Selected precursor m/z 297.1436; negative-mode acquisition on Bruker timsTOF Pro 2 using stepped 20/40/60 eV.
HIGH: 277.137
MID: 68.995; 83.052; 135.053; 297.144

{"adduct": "[M-H]-", "formula": "C12H21F3N2O3", "fragments": "277.137 C12H19F2N2O3-, 83.052 C5H7O-, 68.995 CF3-", "smiles": "COCC(O)CN1CCCC(C(=O)NCC(F)(F)F)C1"}
